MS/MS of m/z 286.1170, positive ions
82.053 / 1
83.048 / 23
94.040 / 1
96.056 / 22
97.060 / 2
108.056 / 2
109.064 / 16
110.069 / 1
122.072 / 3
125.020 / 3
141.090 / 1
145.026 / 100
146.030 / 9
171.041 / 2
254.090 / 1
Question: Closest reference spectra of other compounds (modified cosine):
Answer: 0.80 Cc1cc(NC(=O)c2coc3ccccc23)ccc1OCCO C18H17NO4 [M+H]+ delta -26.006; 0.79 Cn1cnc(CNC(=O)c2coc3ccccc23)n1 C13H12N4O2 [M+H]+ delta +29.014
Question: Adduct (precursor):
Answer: [M+H]+
Question: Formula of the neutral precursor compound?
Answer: C13H14F3N3O
Question: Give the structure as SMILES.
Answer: COCCn1ccc(NCc2cc(F)c(F)c(F)c2)n1
Question: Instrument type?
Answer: Bruker timsTOF Pro 2
Question: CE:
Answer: 40 eV
Question: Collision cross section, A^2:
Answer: 156.9
